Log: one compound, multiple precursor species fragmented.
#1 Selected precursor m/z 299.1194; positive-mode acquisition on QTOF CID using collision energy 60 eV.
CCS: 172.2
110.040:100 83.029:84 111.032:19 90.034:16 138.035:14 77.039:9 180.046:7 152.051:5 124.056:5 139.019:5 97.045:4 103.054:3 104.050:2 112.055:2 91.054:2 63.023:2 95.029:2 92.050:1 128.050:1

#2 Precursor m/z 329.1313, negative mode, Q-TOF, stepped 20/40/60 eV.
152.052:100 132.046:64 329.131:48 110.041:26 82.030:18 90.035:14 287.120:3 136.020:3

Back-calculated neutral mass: 330.1383 from 299.1194 as [M+H-CH3OH]+, 330.1386 from 329.1313 as [M-H]-.
Q: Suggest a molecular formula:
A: C18H19FN2O3
Q: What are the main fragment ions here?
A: from the [M-H]- precursor, 287.120 C16H16FN2O2-; 152.052 C8H7FNO-; 132.046 C8H6NO-; 110.041 C6H5FN-; 90.035 C6H4N-
Q: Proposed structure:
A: COC(C)c1cccc(NC(=O)c2cc(NC(C)=O)ccc2F)c1
